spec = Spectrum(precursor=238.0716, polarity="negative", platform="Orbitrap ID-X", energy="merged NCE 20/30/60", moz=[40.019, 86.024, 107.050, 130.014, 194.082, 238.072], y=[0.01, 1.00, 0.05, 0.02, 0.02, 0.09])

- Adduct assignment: [M-H]-
- If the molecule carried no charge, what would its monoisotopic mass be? 239.0794
- Give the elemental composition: C11H13NO5
- Peak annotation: 107.050 C7H7O-, 86.024 C3H4NO2-
- Total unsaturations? 6
- Molecular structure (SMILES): NC(C(=O)O)C(OCc1ccccc1)C(=O)O
- Compound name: Dl-tboa
